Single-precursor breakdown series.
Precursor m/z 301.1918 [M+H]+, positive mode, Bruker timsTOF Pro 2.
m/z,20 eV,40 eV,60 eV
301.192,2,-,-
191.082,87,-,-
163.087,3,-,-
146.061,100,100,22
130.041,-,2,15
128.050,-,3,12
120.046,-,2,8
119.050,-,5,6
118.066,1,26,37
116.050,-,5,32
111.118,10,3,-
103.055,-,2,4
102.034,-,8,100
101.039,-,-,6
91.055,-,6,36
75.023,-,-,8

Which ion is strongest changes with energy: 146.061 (C9H8NO+) at the low end, 102.034 (C7H4N+) at the high end.
1. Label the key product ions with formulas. 191.082 C10H11N2O2+; 146.061 C9H8NO+; 130.041 C9H6O+; 128.050 C9H6N+; 118.066 C8H8N+; 116.050 C8H6N+; 102.034 C7H4N+; 91.055 C7H7+
2. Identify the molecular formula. C18H24N2O2
3. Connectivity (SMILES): CC1CCC(C)(NC(=O)C(C)Oc2cccc(C#N)c2)CC1
